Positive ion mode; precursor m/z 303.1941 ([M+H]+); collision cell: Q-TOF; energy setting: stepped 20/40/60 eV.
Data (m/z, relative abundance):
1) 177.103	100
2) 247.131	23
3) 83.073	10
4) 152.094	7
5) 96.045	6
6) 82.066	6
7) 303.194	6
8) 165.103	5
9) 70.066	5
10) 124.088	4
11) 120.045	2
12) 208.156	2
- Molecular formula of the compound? C15H22N6O
- formula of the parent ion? C15H23N6O+
- Give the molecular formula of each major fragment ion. 247.131 C11H15N6O+; 177.103 C10H13N2O+; 152.094 C6H10N5+; 96.045 C5H6NO+; 83.073 C5H9N+
- Proposed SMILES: CC(C)(C)n1nnnc1CN1CCC(Oc2cccnc2)C1
